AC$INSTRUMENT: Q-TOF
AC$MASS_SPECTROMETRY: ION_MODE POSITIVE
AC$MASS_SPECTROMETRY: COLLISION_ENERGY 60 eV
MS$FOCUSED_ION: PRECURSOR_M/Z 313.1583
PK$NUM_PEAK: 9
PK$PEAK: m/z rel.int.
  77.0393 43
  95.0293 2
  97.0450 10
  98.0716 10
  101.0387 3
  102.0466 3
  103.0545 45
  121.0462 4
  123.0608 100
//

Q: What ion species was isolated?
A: [M+H]+
Q: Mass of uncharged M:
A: 312.1499
Q: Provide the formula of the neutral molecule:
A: C16H17FN6
Q: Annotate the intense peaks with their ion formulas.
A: 123.0608 C8H8F+; 103.0545 C8H7+; 98.0716 C4H8N3+; 97.0450 C6H6F+; 77.0393 C6H5+
Q: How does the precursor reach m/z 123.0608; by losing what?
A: C8H10N6
Q: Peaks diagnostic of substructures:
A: 77.0393 = phenyl
Q: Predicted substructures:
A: benzene ring, pyrazole, pyrimidine, aryl fluoride
Q: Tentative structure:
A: Cc1cc(N)n(-c2cc(NCc3ccc(C)c(F)c3)ncn2)n1
